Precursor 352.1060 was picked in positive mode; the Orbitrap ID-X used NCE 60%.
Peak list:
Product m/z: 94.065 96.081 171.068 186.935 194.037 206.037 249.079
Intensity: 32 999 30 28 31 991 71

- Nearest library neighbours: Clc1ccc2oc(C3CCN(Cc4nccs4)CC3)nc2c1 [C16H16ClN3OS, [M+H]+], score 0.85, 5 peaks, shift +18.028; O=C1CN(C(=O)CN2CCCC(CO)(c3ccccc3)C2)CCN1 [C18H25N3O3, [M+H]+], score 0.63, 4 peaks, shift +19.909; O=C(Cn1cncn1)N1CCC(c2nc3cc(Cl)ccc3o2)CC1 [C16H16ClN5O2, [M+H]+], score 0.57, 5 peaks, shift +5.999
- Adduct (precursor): [M+H]+
- Suggest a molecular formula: C16H18ClN3O4
- Give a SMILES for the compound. O=C(O)CNC(=O)CN1CCC(c2nc3cc(Cl)ccc3o2)CC1
